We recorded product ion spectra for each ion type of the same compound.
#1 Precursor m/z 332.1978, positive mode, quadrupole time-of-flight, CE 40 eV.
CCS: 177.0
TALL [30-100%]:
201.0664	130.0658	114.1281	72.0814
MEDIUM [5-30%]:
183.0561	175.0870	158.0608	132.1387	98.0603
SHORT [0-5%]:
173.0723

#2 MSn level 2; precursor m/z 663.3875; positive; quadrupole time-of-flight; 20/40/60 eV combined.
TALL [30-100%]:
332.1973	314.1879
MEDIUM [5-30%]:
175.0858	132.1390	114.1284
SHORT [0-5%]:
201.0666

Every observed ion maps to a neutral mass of 331.1905 from 332.1978 as [M+H]+; 331.1901 from 663.3875 as [2M+H]+.
1. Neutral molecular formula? C18H25N3O3
2. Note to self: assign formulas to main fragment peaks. from the [M+H]+ precursor, 201.0664 C11H9N2O2+, 158.0608 C10H8NO+, 130.0658 C9H8N+, 114.1281 C7H16N+, 72.0814 C4H10N+
3. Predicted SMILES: c1cccc2c(CNC(=O)N(CC(C)(C)O)C(C)C)cc(=O)[nH]c12
